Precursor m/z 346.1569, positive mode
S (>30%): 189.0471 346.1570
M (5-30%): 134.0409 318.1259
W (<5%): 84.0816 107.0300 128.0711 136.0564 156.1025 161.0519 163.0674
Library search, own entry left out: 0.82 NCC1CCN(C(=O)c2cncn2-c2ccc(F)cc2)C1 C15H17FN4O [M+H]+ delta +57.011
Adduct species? [M+H]+
Candidate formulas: C13H23F4N3OS (-0.5 ppm), C10H22ClF2N7O2 (+1.4 ppm), C18H20FN3O3 (+2.2 ppm); 59 CHNOPSFCl formulas within 10 ppm
Molecular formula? C18H20FN3O3
Product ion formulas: 318.1259 C16H17FN3O3+, 189.0471 C10H6FN2O+, 161.0519 C9H6FN2+
Neutral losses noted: C2H4 (ethylene) to 318.1259
Can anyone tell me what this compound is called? ethyl 1-[1-(4-fluorophenyl)-1H-imidazole-5-carbonyl]piperidine-3-carboxylate
Q: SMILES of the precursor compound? C1CC(C(=O)OCC)CN(C(=O)c2cncn2-c2ccc(F)cc2)C1
Which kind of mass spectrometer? Bruker timsTOF Pro 2
Collision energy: 20/40/60 eV combined
CCS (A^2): 179.4
